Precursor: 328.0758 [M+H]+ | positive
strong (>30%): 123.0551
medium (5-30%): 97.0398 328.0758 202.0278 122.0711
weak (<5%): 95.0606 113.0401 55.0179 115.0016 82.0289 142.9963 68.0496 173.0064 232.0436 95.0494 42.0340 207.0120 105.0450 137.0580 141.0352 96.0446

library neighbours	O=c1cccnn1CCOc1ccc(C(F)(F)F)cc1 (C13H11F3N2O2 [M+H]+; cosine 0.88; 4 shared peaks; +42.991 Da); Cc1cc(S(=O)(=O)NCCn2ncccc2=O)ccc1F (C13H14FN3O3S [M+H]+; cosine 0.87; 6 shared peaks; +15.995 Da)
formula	C13H14FN3O4S
fragments	202.0278 C6H8N3O3S+, 123.0551 C6H7N2O+, 122.0711 C6H8N3+, 97.0398 C4H5N2O+
smiles	COc1ccc(F)cc1S(=O)(=O)NCCn1ncccc1=O
instrument	Orbitrap ID-X
collision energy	NCE 20/30/60 merged
